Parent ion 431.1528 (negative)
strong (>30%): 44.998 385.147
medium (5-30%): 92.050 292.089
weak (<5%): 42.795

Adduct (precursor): [M+HCOO]-
What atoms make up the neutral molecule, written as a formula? C23H19FN4O
Note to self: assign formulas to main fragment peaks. 385.147 C23H18FN4O-, 292.089 C17H11FN3O-, 92.050 C6H6N-
Substructures: amide; benzene ring; pyridine; pyrazole; aryl fluoride
Propose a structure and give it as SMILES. c1cc(F)ccc1-c1nn(-c2ccccc2)cc1CNC(=O)Cc1cccnc1
Instrument: Orbitrap ID-X
Energy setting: NCE 20%
